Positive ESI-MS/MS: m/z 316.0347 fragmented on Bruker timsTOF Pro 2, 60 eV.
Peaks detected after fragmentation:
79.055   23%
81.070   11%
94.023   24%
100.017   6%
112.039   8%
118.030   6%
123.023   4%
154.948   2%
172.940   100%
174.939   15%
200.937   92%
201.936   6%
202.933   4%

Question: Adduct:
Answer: [M+H]+
Question: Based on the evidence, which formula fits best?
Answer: C13H15BrFNO2
Question: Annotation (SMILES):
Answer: O=C(NC(CCO)C1CC1)c1c(F)cccc1Br
Question: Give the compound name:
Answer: 2-bromo-N-(1-cyclopropyl-3-hydroxypropyl)-6-fluorobenzamide
